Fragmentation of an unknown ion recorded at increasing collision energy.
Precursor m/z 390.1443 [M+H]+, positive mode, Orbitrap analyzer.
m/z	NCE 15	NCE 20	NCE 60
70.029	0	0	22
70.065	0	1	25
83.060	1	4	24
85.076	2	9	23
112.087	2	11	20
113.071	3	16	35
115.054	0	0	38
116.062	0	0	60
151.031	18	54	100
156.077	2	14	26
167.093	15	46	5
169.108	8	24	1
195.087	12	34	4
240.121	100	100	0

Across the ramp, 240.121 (C8H14N7O2+) is the base peak at the low end and 151.031 (C9H8Cl+) at the high end.
Q: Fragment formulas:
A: 240.121 C8H14N7O2+, 167.093 C7H11N4O+, 156.077 C6H10N3O2+, 151.031 C9H8Cl+, 116.062 C9H8+, 115.054 C9H7+, 113.071 C5H9N2O+, 112.087 C5H10N3+
Q: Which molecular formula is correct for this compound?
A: C17H20ClN7O2
Q: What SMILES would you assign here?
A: C1CN(C(=O)Cn2cnnn2)CCN1C(=O)NC1CCc2c(Cl)cccc21
